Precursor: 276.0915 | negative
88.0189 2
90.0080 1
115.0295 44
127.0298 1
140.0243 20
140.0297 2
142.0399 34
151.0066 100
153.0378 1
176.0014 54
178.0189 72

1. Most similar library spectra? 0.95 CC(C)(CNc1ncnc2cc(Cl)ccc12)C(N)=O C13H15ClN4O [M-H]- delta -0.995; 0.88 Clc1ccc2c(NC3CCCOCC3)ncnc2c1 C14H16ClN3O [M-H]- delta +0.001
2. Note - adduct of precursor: [M-H]-
3. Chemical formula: C14H16ClN3O
4. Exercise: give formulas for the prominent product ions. 178.0189 C8H5ClN3-, 176.0014 C8H3ClN3-, 142.0399 C8H4N3-, 140.0243 C8H2N3-
5. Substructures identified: alcohol, benzene ring, pyrimidine, aryl chloride
6. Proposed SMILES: OCC1(CCNc2ncnc3cc(Cl)ccc23)CC1
7. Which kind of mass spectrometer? Bruker timsTOF Pro 2
8. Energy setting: 60 eV
9. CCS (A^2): 163.4
